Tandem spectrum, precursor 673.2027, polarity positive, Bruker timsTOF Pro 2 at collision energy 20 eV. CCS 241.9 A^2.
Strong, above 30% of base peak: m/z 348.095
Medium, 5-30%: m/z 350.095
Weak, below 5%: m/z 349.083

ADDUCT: [2M+Na]+
NEUTRAL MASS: 325.1060
FORMULA: C15H17F2N3OS
RDBE: 8
